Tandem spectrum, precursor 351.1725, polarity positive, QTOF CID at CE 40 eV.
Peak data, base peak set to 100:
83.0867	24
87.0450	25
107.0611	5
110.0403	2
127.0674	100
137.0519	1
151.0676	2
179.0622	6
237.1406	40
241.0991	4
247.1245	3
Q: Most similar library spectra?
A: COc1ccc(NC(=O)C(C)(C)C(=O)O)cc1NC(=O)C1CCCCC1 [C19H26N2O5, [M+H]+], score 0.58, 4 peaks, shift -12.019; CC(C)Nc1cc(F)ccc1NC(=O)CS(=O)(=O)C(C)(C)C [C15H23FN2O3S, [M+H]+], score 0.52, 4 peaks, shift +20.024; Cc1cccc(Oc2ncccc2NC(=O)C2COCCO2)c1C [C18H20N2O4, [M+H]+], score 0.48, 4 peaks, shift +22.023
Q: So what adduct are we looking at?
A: [M+H]+
Q: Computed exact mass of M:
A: 350.1642
Q: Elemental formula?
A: C18H23FN2O4
Q: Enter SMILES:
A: C1CCC(C(=O)Nc2cc(NC(=O)C3COCCO3)ccc2F)CC1
Q: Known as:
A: N-(3-cyclohexaneamido-4-fluorophenyl)-1,4-dioxane-2-carboxamide
